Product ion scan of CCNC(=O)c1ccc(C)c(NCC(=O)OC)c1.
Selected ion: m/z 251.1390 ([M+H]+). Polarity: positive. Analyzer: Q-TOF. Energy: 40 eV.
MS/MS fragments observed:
91.054; 238
106.066; 101
107.073; 102
118.066; 222
120.081; 999
145.077; 84
163.087; 114
191.119; 229
Collision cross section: 157.1
